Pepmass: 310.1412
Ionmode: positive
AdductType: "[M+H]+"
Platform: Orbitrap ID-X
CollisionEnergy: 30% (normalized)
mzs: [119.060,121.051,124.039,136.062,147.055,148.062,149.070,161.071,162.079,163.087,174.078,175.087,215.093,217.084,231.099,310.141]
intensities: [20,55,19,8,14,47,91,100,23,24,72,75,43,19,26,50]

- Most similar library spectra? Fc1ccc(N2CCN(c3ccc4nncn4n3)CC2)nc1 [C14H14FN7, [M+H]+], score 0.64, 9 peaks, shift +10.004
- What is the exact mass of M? 309.1338
- What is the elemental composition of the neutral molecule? C15H15N7O
- Fragmentation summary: 175.087 C10H11N2O+; 161.071 C9H9N2O+; 149.070 C6H7N5+
- Enter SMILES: CN(C(=O)c1ccccn1)C1CN(c2ccc3nncn3n2)C1
